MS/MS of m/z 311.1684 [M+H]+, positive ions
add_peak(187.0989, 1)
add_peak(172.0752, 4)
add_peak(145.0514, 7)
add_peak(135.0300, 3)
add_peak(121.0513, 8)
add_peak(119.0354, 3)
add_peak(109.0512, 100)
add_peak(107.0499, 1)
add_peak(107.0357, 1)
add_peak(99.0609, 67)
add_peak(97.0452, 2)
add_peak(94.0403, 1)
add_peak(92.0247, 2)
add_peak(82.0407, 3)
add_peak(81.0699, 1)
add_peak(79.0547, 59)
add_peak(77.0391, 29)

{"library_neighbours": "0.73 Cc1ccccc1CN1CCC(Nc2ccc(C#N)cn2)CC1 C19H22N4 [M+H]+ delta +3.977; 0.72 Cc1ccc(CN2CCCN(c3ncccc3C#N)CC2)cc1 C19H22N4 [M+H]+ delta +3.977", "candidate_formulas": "C15H20F2N4O (+2.0 ppm), C8H17F3N10 (+6.9 ppm), C10H23FN6O2S (+7.7 ppm), C12H24F2N4OS (-8.9 ppm), C17H23FO4 (+10.0 ppm); 26 CHNOPSFCl formulas within 10 ppm", "formula": "C15H20F2N4O", "precursor_ion": "C15H21F2N4O+", "smiles": "CC(C)(C)n1cc(C#N)c(NC(=O)C2CCC(F)(F)CC2)n1", "instrument": "Bruker timsTOF Pro 2", "collision_energy": "60 eV", "ccs": "179.9"}
